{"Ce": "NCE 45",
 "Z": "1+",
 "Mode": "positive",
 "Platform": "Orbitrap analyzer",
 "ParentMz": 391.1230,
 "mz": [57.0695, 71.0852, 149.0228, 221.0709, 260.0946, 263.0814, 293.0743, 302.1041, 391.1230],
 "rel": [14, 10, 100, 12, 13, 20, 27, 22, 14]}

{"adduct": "[M+H]+", "formula": "C21H18N4O2S", "rdbe": "15", "groups": "ketone; benzene ring; thiazole; pyrimidine", "smiles": "CNc1nc(C)c(-c2nc3ccccc3c(=O)n2-c2ccc(C(C)=O)cc2)s1"}
